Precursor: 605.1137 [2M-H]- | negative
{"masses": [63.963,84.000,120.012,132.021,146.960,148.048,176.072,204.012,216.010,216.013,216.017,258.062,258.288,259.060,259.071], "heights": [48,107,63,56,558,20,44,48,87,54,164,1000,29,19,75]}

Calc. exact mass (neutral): 303.0599
Formula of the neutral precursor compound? C12H17NO4S2
Assign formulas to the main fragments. 120.012 C3H6NO2S-; 63.963 O2S-
Structure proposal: CC(C)N(CC1CC1)S(=O)(=O)c1csc(C(=O)O)c1
What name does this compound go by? 4-[(cyclopropylmethyl)(propan-2-yl)sulfamoyl]thiophene-2-carboxylic acid
MS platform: Bruker timsTOF Pro 2
Energy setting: 60 eV
Collision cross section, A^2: 230.0
